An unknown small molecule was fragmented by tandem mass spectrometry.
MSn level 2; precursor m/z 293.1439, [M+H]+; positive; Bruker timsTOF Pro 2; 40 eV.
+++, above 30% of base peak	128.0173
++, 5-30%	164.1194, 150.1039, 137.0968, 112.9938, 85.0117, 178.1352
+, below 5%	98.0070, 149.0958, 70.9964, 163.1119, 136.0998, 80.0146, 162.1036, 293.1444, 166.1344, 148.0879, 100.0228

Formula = C14H20N4OS
Smiles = s1nc(OC)cc1CN(C)c1nc(C)cc(C(C)C)n1
